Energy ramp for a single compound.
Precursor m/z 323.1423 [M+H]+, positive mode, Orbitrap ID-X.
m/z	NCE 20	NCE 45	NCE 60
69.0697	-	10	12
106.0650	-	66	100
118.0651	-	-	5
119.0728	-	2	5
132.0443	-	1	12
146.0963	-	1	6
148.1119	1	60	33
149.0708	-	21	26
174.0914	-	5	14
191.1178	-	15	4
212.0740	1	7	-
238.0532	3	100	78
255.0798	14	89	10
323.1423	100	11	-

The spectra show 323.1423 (C16H23N2O3S+) as the strongest signal at low energy, with 106.0650 (C7H8N+) taking its place at high energy.
Question: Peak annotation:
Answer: 255.0798 C11H15N2O3S+; 238.0532 C11H12NO3S+; 191.1178 C11H15N2O+; 174.0914 C11H12NO+; 149.0708 C8H9N2O+; 148.1119 C10H14N+; 132.0443 C8H6NO+; 106.0650 C7H8N+
Question: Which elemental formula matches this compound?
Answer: C16H22N2O3S
Question: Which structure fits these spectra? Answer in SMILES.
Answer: N1(c2ccc(C(=O)NC3CCCC3)cc2)CCCCS1(=O)=O
Question: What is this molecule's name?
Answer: N-cyclopentyl-4-(1,1-dioxido-1,2-thiazinan-2-yl)benzamide
